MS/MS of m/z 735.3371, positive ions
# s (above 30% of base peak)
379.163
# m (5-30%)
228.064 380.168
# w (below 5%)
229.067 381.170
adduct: [2M+Na]+
formula: C20H24N2O4
fragments: 379.163 C20H24N2NaO4+, 228.064 C11H11NNaO3+
groups: carboxylic acid, amide, lactam, benzene ring, pyrrolidine
smiles: CN1C(=O)CC(C(=O)N2C(C(=O)O)CC3CCCCC32)c2ccccc21
instrument: Bruker timsTOF Pro 2
collision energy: 60 eV
ccs: 267.1
